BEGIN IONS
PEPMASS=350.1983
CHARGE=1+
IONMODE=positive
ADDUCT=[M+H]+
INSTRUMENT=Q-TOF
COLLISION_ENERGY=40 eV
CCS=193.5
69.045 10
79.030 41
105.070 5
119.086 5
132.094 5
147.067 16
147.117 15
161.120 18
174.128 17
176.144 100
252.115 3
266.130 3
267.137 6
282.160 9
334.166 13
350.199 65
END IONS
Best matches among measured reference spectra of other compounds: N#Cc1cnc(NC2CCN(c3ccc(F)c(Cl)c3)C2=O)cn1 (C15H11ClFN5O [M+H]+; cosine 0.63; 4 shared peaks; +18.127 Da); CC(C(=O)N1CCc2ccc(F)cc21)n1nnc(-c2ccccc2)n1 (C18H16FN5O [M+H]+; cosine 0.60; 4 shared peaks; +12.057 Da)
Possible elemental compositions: C20H23N5O (+2.2 ppm), C19H28ClN3O (-3.1 ppm), C9H25F2N7O5 (+7.2 ppm), C18H33Cl2NO (-8.3 ppm); 29 CHNOPSFCl formulas within 10 ppm
Candidate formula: C20H23N5O
Major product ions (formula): 176.144 C12H18N+; 174.128 C12H16N+; 161.120 C11H15N+; 147.067 C7H7N4+; 79.030 C4H3N2+
Can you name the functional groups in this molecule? amide, benzene ring, imidazole
Proper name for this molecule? N-[(4-tert-butylphenyl)methyl]-6-(1H-imidazol-1-yl)-N-methylpyridazine-3-carboxamide
Connectivity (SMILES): CN(Cc1ccc(C(C)(C)C)cc1)C(=O)c1ccc(-n2ccnc2)nn1
